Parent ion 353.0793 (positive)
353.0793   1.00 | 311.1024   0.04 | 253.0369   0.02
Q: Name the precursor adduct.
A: [M+H]+
Q: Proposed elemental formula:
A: C18H13ClN4O2
Q: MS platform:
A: Orbitrap ID-X
Q: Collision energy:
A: NCE 20%
